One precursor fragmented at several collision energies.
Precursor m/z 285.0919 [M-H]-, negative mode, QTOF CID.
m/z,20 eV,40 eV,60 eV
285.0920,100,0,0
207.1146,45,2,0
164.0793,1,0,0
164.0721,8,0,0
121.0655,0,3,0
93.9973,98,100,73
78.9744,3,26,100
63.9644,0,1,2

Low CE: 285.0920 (C12H17N2O4S-) most intense. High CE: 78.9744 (HNO2S-) most intense.
{"fragments": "207.1146 C11H15N2O2-; 93.9973 CH4NO2S-; 78.9744 HNO2S-", "formula": "C12H18N2O4S", "name": "N-(2-methanesulfonamidoethyl)-4-(methoxymethyl)benzamide", "smiles": "COCc1ccc(C(=O)NCCNS(C)(=O)=O)cc1"}
